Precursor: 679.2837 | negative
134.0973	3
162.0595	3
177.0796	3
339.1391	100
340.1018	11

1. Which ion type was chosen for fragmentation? [2M-H]-
2. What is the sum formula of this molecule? C16H24N2O4S
3. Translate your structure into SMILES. CN(c1cccc(CCC(=O)O)c1)S(=O)(=O)N1CCCCCC1
4. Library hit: 3-{3-[(azepane-1-sulfonyl)(methyl)amino]phenyl}propanoic acid
5. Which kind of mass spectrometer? Bruker timsTOF Pro 2
6. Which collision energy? stepped 20/40/60 eV
7. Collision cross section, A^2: 247.4
